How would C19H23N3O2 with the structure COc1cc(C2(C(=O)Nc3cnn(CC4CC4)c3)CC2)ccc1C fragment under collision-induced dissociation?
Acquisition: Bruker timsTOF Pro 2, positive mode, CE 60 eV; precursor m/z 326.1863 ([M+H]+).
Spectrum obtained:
BIG PEAKS (> 30 %) at m/z 105.0706 [C8H9+]; 146.0735 [C8H8N3+]; 131.0502 [C9H7O+]; 91.0548 [C7H7+]; 128.0624 [C10H8+]; 103.0549 [C8H7+]; 129.0705 [C10H9+].
MID-SIZE PEAKS (5–30 %) at m/z 145.0652 [C10H9O+].
